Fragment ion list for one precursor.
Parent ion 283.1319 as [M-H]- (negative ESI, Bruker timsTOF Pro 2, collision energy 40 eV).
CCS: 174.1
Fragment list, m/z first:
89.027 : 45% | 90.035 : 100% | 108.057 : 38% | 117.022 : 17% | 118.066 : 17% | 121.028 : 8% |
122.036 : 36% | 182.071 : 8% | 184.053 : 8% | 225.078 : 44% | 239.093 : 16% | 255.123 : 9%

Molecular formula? C14H16N6O. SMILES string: CCn1nnc2cc(C(=O)Nc3cc(C)nn3C)ccc21.
